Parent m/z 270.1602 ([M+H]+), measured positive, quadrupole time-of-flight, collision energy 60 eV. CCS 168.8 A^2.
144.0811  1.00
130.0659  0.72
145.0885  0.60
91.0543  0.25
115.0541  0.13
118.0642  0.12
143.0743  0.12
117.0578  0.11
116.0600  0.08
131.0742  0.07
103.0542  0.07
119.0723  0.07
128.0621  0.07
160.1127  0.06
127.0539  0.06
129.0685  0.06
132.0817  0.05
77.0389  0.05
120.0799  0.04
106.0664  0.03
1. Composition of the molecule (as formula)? C16H19N3O
2. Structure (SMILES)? c1cc2c(c(NCc3nc(C4CC4)no3)c1)CCCC2
3. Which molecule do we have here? N-[(3-cyclopropyl-1,2,4-oxadiazol-5-yl)methyl]-5,6,7,8-tetrahydronaphthalen-1-amine
